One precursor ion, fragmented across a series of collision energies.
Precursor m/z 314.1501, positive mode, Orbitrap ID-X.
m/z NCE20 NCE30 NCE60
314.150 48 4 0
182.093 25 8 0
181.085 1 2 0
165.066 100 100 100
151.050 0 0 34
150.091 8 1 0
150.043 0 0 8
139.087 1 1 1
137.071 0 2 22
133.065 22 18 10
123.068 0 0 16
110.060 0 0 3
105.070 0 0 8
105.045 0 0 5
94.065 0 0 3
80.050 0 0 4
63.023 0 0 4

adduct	[M+H]+
fragments	182.093 C8H12N3O2+, 165.066 C8H9N2O2+, 151.050 C7H7N2O2+, 137.071 C7H9N2O+, 133.065 C9H9O+, 123.068 C7H9NO+
formula	C17H19N3O3
smiles	C1(NC(=O)NCc2ccnc(OC)c2)c2ccccc2CC1O
